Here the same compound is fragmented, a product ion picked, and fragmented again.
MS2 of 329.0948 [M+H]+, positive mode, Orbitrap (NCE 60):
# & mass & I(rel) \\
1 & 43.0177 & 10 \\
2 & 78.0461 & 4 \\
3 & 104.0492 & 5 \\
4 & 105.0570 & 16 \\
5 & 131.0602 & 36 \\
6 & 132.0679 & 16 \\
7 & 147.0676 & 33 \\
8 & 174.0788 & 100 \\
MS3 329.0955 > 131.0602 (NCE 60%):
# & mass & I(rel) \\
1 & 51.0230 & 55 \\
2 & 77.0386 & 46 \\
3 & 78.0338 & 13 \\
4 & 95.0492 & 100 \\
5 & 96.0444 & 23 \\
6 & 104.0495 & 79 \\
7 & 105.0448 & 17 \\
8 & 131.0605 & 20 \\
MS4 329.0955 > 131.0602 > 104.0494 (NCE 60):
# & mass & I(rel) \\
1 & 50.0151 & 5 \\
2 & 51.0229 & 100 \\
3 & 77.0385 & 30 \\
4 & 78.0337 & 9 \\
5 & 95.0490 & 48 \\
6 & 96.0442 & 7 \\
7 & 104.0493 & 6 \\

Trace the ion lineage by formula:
C17H17N2O3S+ -(C9H10O3S)-> C8H7N2+ -(CHN)-> C7H6N+
{"formula": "C17H16N2O3S", "smiles": "S(=O)(=O)(Nc1ccc(-c2cnc(C)o2)cc1)c1ccccc1C"}
